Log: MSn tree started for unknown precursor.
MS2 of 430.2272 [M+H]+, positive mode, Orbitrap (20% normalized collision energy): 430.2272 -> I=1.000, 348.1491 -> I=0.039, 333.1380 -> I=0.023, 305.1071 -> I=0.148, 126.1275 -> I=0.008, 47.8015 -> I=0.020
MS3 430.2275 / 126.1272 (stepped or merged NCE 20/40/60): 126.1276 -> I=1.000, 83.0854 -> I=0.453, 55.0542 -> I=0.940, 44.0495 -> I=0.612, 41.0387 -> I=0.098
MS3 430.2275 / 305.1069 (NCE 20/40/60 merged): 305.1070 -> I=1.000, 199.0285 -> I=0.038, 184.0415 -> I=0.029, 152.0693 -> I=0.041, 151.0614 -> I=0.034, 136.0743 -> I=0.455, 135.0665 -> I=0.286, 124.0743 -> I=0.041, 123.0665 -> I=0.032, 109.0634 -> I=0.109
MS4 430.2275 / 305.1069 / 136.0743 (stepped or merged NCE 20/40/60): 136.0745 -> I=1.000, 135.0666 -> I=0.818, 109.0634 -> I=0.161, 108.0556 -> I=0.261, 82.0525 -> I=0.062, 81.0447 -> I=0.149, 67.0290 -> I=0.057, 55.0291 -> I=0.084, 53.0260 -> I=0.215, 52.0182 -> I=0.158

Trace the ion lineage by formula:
C22H32N5O2S+, minus C14H16N4O2S gives C8H16N+
C22H32N5O2S+, minus C8H15N gives C14H17N4O2S+, minus C8H9O2S gives C6H8N4+
- Which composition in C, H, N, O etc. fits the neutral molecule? C22H31N5O2S
- Deduced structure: Cc1ccc(S(=O)(=O)c2cnc(N3CCN(C4CCCCC4)CC3)nc2N)cc1C
- Chemical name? 2-(4-CYCLOHEXYLPIPERAZIN-1-YL)-5-(3,4-DIMETHYLBENZENESULFONYL)PYRIMIDIN-4-AMINE
